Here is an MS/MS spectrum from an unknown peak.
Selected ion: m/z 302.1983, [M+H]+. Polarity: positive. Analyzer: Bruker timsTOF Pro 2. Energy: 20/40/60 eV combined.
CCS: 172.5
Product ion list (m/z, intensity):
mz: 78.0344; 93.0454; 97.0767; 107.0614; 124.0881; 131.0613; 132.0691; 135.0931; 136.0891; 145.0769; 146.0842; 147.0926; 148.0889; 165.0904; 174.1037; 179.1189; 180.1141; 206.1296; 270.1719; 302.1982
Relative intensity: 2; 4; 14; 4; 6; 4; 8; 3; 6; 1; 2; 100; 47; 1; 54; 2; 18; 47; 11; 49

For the [M+H]+ case the neutral comes to 302.1983 - 1.0073 = 301.1910 Da.
10 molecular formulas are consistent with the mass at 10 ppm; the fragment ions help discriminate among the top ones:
C13H24FN5O2 -1.3 ppm, 38%
C16H23N5O +2.5 ppm, 100%
C14H28N3O2P -3.0 ppm, 35%
best_formula=C16H23N5O ppm_error=+2.5 rdbe=8
Annotated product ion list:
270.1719 C15H20N5+, loss of methanol (CH4O)
206.1296 C11H16N3O+, loss of C5H8N2
180.1141 C9H14N3O+, loss of C7H10N2
174.1037 C10H12N3+, loss of C6H12N2O
148.0889 C8H10N3+, loss of C8H14N2O
147.0926 C9H11N2+, loss of C7H13N3O
97.0767 C5H9N2+, loss of C11H15N3O
Annotation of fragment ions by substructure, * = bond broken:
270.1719 *C1CC(c2nc(C)c(C)[nH]2)N(c2nc(C)cc(C)n2)C1
206.1296 *C1CC(OC)CN1c1nc(C)cc(C)n1
174.1037 *C1CC(*)N(c2nc(C)cc(C)n2)C1
97.0767 *c1nc(C)c(C)[nH]1
So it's COC1CC(c2nc(C)c(C)[nH]2)N(c2nc(C)cc(C)n2)C1, which fits C16H23N5O.
